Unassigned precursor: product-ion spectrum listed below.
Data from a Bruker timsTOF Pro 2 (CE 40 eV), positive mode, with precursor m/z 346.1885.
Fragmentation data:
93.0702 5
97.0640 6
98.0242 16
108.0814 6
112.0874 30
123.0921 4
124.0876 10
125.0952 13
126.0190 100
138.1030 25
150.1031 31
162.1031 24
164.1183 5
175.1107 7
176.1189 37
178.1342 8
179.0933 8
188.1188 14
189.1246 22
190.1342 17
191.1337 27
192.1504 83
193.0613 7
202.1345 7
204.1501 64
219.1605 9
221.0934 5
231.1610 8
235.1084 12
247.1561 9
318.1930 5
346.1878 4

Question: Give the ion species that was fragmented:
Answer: [M+H]+
Question: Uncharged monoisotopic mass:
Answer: 345.1801
Question: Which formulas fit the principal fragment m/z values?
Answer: 204.1501 C12H18N3+; 192.1504 C11H18N3+; 176.1189 C10H14N3+; 150.1031 C8H12N3+; 126.0190 C5H4NO3+
Question: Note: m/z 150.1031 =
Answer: C8H12N3+
Question: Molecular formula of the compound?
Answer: C17H23N5O3
Question: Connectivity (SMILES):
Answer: COc1cc(C(=O)N2CC(c3nc(C(C)C)n[nH]3)C(C3CC3)C2)on1
